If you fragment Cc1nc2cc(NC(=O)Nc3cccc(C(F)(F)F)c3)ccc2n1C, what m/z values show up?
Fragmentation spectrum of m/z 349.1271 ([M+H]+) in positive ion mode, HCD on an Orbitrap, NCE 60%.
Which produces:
147.0551 27
147.0787 20 C8H9N3+
162.1023 63 C9H12N3+
173.0584 64 C9H7N3O+
188.0817 999 C10H10N3O+
